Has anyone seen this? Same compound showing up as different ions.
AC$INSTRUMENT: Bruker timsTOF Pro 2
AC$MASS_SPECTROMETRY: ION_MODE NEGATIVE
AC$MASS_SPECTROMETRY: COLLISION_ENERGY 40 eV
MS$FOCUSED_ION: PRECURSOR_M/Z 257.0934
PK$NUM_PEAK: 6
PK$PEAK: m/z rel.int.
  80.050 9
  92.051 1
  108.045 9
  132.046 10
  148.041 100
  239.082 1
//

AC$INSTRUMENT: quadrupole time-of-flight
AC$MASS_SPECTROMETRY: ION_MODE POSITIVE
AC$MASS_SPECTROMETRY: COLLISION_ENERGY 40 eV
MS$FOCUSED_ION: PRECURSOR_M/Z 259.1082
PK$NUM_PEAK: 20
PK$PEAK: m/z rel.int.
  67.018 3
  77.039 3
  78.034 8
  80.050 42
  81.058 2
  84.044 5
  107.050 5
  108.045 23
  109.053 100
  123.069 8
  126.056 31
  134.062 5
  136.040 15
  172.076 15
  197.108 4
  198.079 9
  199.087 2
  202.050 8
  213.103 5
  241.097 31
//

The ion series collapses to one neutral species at 258.1007 from 257.0934 as [M-H]-, 258.1009 from 259.1082 as [M+H]+.
- Write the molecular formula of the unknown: C14H14N2O3
- Major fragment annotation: from the [M+H]+ precursor, 241.097 C14H13N2O2+, 136.040 C7H6NO2+, 109.053 C6H7NO+, 108.045 C6H6NO+, 80.050 C5H6N+
- Deduced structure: Cc1ccc(O)c(NC(=O)c2ccn(C)c(=O)c2)c1
